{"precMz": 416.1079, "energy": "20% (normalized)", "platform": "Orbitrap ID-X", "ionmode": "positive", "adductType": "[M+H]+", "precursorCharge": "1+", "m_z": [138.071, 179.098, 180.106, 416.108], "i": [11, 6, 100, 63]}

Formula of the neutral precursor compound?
C20H18FN3O4S
Q: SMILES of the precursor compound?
c12cc(S(=O)(=O)N3CCN(c4ccc(F)cc4)CC3)ccc1OCc1cnoc1-2
Compound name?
1-{4H-CHROMENO[3,4-D][1,2]OXAZOLE-8-SULFONYL}-4-(4-FLUOROPHENYL)PIPERAZINE
